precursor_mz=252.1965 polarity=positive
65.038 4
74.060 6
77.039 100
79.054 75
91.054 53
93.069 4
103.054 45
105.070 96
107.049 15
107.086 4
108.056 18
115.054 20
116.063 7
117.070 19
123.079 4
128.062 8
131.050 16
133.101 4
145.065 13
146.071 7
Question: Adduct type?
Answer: [M+H]+
Question: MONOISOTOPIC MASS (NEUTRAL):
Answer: 251.1885
Question: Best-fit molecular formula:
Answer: C15H25NO2
Question: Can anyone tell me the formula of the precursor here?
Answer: C15H26NO2+
Question: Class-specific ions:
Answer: 77.039 = phenyl
Question: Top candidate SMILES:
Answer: Cc1ccc(OCC(O)CNC(C)(C)C)cc1C
Question: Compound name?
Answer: 1-(tert-butylamino)-3-(3,4-dimethylphenoxy)propan-2-ol
Question: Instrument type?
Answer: Bruker timsTOF Pro 2
Question: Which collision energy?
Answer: 60 eV
Question: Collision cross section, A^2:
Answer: 165.2
